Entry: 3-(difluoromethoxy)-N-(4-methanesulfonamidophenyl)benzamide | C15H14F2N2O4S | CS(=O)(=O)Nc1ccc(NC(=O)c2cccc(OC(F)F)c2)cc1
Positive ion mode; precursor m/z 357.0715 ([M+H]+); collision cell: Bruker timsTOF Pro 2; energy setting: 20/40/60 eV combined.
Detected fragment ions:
- strong [30-100%]: 171.026, 357.073 [C15H15F2N2O4S+]
- medium [5-30%]: 95.030 [C6H4F+], 143.031 [C7H5F2O+], 183.012, 277.079 [C14H11F2N2O2+], 337.066 [C15H14FN2O4S+]
- weak [0-5%]: 92.026, 115.036 [C6H5F2+], 120.021 [C7H4O2+], 121.029, 289.065
